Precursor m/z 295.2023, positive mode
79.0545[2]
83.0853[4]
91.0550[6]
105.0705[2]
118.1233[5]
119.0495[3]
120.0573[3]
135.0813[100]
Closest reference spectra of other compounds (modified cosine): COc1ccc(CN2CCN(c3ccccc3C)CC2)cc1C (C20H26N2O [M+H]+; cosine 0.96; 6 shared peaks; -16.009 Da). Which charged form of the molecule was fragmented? [M+H]+. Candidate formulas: C9H26N8OS (0.0 ppm), C16H26N2O3 (+2.3 ppm), C11H27ClN6O (+5.2 ppm), C10H27N6O2P (+5.8 ppm), C16H29ClF2 (+8.3 ppm); 13 CHNOPSFCl formulas within 10 ppm. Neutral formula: C16H26N2O3. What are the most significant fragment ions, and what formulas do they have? 135.0813 C9H11O+, 118.1233 C6H16NO+, 91.0550 C7H7+, 83.0853 C6H11+. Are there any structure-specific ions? 91.0550 = benzyl/tropylium. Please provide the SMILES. COc1ccc(CNC(=O)NC(CO)CC(C)C)cc1C. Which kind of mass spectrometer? Bruker timsTOF Pro 2. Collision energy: 40 eV. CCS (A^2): 169.1.
